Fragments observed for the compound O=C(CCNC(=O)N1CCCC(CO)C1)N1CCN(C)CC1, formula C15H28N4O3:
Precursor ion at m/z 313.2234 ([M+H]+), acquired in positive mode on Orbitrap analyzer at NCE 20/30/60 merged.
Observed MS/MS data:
>30%: m/z 198.123 [C9H16N3O2+],116.107 [C6H14NO+],213.123 [C10H17N2O3+],101.107 [C5H13N2+],313.223 [C15H29N4O3+]
5-30%: m/z 155.081 [C7H11N2O2+],142.086 [C7H12NO2+],98.096 [C6H12N+],88.039,58.065 [C3H8N+],167.082 [C8H11N2O2+],70.028 [C3H4NO+]
